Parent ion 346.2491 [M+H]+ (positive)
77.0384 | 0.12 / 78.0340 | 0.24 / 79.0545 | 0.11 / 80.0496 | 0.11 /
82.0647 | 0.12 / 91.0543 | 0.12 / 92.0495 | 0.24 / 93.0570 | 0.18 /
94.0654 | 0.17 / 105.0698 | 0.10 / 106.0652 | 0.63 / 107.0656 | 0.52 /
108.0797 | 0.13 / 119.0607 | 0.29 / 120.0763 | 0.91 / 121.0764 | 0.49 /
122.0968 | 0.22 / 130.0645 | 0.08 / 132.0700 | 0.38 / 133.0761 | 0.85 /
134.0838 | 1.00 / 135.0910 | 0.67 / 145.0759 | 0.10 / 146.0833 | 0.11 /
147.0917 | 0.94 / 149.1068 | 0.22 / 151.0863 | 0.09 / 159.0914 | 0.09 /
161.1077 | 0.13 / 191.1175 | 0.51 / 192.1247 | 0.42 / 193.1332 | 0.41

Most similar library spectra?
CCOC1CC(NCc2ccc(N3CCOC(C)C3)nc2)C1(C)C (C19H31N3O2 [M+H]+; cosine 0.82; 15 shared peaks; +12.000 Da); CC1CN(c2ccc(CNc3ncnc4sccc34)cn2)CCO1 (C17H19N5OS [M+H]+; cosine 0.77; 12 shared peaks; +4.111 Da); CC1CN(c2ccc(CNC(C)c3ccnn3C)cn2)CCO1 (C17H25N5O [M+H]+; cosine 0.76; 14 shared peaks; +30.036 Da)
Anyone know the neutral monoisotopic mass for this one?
345.2416
Formula:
C20H31N3O2
Formula, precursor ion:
C20H32N3O2+
Proposed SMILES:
C(C)OC1CC(NCc2ccc(N3CCOC(C)C3)nc2)C12CCC2
Which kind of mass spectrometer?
Bruker timsTOF Pro 2
Energy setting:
60 eV
CCS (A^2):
197.3
